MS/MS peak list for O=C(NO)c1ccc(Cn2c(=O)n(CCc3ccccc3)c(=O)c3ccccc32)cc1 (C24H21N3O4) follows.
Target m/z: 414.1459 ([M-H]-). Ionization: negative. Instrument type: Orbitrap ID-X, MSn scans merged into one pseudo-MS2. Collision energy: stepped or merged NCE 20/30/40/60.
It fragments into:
strong (>30%): 41.9983 161.0354 265.0971
medium (5-30%): 148.0401
weak (<5%): 414.1443
